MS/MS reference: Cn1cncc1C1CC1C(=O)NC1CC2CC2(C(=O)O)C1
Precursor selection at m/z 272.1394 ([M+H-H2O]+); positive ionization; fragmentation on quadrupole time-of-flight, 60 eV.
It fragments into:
124.0874 100 C6H10N3+
91.0546 64 C7H7+
121.0650 40 C8H9O+
80.0501 32 C5H6N+
77.0392 28 C6H5+
78.0471 24 C6H6+
81.0578 21 C5H7N+
107.0608 20 C6H7N2+
106.0418 8
79.0548 5 C6H7+
94.0653 4 C6H8N+
93.0449 3 C5H5N2+
Ion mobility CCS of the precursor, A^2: 165.1
